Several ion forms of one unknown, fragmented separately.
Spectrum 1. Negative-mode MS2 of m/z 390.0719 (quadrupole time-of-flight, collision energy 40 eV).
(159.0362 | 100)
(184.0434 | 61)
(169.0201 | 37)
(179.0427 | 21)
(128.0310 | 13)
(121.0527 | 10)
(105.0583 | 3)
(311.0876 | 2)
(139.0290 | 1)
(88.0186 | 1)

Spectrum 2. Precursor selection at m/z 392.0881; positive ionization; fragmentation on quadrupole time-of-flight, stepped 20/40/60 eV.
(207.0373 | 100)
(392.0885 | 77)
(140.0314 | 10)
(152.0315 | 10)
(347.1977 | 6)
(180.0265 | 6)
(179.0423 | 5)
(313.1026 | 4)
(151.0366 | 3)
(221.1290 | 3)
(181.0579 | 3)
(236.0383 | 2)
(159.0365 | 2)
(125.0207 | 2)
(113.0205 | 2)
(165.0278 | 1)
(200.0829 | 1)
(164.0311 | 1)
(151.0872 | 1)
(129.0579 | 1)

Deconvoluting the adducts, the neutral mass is 391.0792 from 390.0719 as [M-H]-, 391.0808 from 392.0881 as [M+H]+.
Composition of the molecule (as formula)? C18H15F2N3O3S
Fragmentation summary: from the [M+H]+ precursor, 313.1026 C17H13F2N3O+, 207.0373 C10H5F2N2O+, 179.0423 C9H5F2N2+
Canonical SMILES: Cc1cc(S(C)(=O)=O)ccc1NC(=O)c1cnn(-c2ccc(F)cc2F)c1
